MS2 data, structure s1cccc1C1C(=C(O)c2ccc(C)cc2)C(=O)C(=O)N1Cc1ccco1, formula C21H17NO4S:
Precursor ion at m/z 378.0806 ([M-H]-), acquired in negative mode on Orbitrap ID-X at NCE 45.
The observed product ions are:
- tall: 82.9955 [C4H3S-]
- medium: 143.0495 [C10H7O-]; 199.0578 [C13H11S-]; 227.0527 [C14H11OS-]; 255.0475 [C15H11O2S-]
- short: 41.9980 [CNO-]; 378.0802 [C21H16NO4S-]
